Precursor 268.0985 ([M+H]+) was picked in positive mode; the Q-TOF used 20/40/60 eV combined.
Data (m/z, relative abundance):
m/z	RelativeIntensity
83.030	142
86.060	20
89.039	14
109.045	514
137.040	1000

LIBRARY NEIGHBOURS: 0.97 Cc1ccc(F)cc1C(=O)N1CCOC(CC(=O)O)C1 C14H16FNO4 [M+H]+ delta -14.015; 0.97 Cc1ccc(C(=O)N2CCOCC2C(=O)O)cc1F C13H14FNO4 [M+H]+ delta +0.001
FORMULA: C13H14FNO4
GROUPS: carboxylic acid; amide; benzene ring; morpholine; aryl fluoride
SMILES: Cc1cc(C(=O)N2CCOCC2C(=O)O)ccc1F
NAME: 4-(4-fluoro-3-methylbenzoyl)morpholine-3-carboxylic acid
